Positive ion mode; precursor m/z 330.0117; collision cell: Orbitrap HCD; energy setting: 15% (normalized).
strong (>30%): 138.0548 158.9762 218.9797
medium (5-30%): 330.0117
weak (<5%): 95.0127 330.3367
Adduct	[M+H]+
Fragments	218.9797 C9H9Cl2S+, 158.9762 C7H5Cl2+, 138.0548 C7H8NO2+
Formula	C14H13Cl2NO2S
Groups	amide, thioether, benzene ring, furan, aryl chloride
Smiles	O=C(NCCSCc1c(Cl)cccc1Cl)c1ccco1
